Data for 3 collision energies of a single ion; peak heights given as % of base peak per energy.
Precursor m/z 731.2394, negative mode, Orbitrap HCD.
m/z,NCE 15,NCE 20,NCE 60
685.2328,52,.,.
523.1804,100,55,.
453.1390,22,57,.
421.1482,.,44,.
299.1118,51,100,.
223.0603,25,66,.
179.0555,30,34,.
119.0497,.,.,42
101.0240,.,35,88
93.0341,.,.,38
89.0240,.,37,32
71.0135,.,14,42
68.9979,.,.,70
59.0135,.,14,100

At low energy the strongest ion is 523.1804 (C25H31O12-), but at high energy 59.0135 (C2H3O2-) outgrows it.
{"adduct": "[M+HCOO]-", "formula": "C31H42O17", "np_class": "Terpenoids / Monoterpenoids", "name": "Nuezhenide", "smiles": "CC=C1C(OC2OC(CO)C(O)C(O)C2O)OC=C(C(=O)OC)C1CC(=O)OCC1OC(OCCc2ccc(O)cc2)C(O)C(O)C1O"}
